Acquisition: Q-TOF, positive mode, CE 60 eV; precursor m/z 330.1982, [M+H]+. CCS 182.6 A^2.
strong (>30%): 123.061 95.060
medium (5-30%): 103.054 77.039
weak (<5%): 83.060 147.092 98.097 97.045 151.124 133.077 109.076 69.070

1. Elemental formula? C19H24FN3O
2. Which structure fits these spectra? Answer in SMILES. Cc1ccc(F)c(CC(=O)N2CC(c3cnn(C)c3)C(C)(C)C2)c1
